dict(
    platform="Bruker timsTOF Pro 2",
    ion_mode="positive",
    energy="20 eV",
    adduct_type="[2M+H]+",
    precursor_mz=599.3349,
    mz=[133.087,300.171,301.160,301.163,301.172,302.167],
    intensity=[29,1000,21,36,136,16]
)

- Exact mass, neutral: 299.1634
- Provide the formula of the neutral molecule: C17H21N3O2
- Elemental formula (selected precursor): C34H43N6O4+
